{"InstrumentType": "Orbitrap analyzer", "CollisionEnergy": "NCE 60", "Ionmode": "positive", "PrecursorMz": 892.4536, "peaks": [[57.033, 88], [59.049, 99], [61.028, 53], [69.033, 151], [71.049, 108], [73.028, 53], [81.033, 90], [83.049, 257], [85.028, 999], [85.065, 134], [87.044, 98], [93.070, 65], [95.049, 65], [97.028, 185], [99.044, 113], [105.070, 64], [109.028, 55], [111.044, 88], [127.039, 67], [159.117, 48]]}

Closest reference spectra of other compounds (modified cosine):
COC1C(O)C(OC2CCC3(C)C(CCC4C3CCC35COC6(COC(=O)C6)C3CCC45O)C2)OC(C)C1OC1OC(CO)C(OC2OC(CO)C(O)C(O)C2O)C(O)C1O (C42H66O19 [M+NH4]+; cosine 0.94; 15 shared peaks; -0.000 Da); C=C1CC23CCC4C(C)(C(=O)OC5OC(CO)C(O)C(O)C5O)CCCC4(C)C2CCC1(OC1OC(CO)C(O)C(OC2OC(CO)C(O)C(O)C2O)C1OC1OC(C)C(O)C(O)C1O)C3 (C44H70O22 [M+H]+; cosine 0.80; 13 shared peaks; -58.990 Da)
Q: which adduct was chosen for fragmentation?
[M+NH4]+
Mass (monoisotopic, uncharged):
874.4198
Which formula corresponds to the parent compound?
C42H66O19
Total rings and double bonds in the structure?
10
Which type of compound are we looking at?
Organooxygen compounds / Carbohydrates and carbohydrate conjugates
Which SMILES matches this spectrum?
COC1C(O)C(OC2CCC3(C)C(CCC45CCC6C7(COC(=O)C7)OC4(O)C6(C)CCC35)C2)OC(C)C1OC1OC(CO)C(OC2OC(CO)C(O)C(O)C2O)C(O)C1O
